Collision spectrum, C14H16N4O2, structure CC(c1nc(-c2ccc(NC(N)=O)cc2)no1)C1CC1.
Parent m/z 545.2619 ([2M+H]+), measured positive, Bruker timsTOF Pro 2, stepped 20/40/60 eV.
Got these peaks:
mz=69.070 int=5 [C5H9+];
mz=134.072 int=4 [C7H8N3+];
mz=160.051 int=7 [C8H6N3O+];
mz=177.078 int=86 [C8H9N4O+];
mz=230.130 int=6 [C13H16N3O+];
mz=273.136 int=100 [C14H17N4O2+]
Collision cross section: 237.2
